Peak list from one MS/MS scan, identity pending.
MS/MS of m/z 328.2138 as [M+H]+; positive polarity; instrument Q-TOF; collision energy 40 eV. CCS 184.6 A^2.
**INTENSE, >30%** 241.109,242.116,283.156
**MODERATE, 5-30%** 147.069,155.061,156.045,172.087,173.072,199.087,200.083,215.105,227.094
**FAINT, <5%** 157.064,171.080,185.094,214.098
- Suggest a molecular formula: C18H25N5O
- What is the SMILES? CN(C)CCN(C(=O)c1cccc(Nc2cnn(C)c2)c1)C1CC1
